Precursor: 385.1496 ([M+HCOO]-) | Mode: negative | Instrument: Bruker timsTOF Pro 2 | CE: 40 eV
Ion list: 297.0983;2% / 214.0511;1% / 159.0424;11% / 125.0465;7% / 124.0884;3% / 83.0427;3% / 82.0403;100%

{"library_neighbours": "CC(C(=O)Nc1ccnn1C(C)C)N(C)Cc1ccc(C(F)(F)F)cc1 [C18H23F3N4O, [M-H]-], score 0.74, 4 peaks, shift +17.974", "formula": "C16H19F3N4O", "precursor_ion": "C17H20F3N4O3-", "name": "2-[4-(propan-2-yl)-4H-1,2,4-triazol-3-yl]-N-{2-[4-(trifluoromethyl)phenyl]ethyl}acetamide", "smiles": "CC(C)n1cnnc1CC(=O)NCCc1ccc(C(F)(F)F)cc1"}
